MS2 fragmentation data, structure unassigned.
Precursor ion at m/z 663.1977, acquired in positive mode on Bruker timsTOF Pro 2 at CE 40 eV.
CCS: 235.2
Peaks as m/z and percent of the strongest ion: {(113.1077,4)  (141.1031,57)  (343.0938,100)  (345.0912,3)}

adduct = [2M+Na]+
neutral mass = 320.1040
precursor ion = C30H34Cl2N8NaO4+
formula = C15H17ClN4O2
smiles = CN1CCC(N(C)Cc2noc(-c3cccc(Cl)c3)n2)C1=O
